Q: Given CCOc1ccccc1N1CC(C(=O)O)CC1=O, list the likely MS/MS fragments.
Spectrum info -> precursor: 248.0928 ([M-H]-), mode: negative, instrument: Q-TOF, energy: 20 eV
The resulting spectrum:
mass/charge  abundance
99.0088  0.674
107.0381  0.103
108.0459  1.000
158.0607  0.037
176.0721  0.814
204.1028  0.783
218.0812  0.136
218.0907  0.037
248.0934  0.777
CCS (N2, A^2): 159.2
